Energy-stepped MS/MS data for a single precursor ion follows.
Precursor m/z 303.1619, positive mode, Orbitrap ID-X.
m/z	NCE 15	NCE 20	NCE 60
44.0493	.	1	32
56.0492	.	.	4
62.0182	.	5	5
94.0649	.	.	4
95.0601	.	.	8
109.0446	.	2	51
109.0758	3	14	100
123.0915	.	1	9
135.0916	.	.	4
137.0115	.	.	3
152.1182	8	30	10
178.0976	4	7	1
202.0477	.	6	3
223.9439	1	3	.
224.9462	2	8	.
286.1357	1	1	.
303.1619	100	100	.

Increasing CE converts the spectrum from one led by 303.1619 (C16H20FN4O+) to one led by 109.0758 (C6H9N2+).
ADDUCT	[M+H]+
FRAGMENTS	152.1182 C8H14N3+, 109.0758 C6H9N2+, 109.0446 C7H6F+, 44.0493 C2H6N+
FORMULA	C16H19FN4O
SMILES	Cn1ncc2c1CCCN(C(=O)NCc1ccc(F)cc1)C2
